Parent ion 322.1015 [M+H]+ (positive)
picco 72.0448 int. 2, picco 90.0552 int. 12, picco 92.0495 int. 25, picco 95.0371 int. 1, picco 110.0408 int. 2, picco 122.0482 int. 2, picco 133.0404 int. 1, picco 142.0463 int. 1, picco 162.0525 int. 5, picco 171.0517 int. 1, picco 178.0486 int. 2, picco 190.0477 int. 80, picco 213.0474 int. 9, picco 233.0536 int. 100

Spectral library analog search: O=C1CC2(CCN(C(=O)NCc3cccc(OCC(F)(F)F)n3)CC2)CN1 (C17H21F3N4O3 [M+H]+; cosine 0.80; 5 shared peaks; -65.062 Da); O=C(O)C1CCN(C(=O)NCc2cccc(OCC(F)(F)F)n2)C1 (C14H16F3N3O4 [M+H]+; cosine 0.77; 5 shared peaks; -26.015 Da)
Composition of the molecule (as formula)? C12H14F3N3O4
Elemental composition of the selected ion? C12H15F3N3O4+
What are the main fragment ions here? 233.0536 C9H8F3N2O2+; 213.0474 C9H7F2N2O2+; 190.0477 C8H7F3NO+; 162.0525 C7H7F3N+; 92.0495 C6H6N+; 90.0552 C3H8NO2+
Structure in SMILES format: O=C(O)CCNC(=O)NCc1cccnc1OCC(F)(F)F
MS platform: Bruker timsTOF Pro 2
CE: 40 eV
Collision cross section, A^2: 163.4
